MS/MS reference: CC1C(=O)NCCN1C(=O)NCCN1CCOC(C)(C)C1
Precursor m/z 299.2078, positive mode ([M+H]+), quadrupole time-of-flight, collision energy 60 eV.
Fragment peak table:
184.1087 7 C8H14N3O2+
156.1145 9 C7H14N3O+
141.0667 16 C6H9N2O2+
140.0827 6 C6H10N3O+
113.0719 100 C5H9N2O+
87.0564 28 C3H7N2O+
84.0815 6 C5H10N+
70.0662 9 C4H8N+
